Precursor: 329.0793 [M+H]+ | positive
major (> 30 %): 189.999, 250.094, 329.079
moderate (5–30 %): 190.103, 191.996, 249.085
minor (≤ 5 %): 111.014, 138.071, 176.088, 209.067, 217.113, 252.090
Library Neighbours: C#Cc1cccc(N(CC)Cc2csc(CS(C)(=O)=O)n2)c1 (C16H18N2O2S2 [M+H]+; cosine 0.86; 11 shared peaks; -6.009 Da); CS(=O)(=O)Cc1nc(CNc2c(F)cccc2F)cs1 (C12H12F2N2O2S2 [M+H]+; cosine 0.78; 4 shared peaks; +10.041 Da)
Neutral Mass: 328.0715
Formula: C14H17FN2O2S2
Fragments: 250.094 C13H15FN2S+, 249.085 C13H14FN2S+, 189.999 C6H8NO2S2+
Name: N-ethyl-3-fluoro-N-{[2-(methanesulfonylmethyl)-1,3-thiazol-4-yl]methyl}aniline
Smiles: CCN(Cc1csc(CS(C)(=O)=O)n1)c1cccc(F)c1
Instrument: Bruker timsTOF Pro 2
Collision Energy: 20 eV
Ccs: 167.3
